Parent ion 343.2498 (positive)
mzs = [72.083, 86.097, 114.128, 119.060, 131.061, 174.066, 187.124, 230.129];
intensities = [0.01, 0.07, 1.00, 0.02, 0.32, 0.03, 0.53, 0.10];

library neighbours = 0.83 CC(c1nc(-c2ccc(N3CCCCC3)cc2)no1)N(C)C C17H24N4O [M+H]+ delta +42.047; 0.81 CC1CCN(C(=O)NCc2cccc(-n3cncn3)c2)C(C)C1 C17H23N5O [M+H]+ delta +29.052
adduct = [M+H]+
neutral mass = 342.2420
formula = C20H30N4O
smiles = CCC(c1nc(-c2ccc(N3CCCCC3)cc2)no1)N(CC)CC
instrument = Bruker timsTOF Pro 2
collision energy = 40 eV
ccs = 200.0
